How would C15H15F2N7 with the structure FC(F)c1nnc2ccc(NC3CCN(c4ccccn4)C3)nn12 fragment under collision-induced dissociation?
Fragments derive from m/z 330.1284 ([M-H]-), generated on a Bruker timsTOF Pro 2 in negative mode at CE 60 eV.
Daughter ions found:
77.015 / 16
107.061 / 18 C6H7N2-
116.025 / 14
137.027 / 34
149.027 / 100 C6H2FN4-
157.033 / 15
164.038 / 95 C6H3FN5-
169.033 / 26 C6H3F2N4-
